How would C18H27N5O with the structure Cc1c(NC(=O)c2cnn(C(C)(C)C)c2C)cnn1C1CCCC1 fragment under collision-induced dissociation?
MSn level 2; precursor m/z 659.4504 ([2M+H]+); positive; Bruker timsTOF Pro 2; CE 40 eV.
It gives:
DOMINANT (above 30% of base peak) at m/z 330.2272.
INTERMEDIATE (5-30%) at m/z 262.1686.
MINOR (below 5%) at m/z 114.0094 244.0219 252.1511.
Ion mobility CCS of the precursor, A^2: 267.9
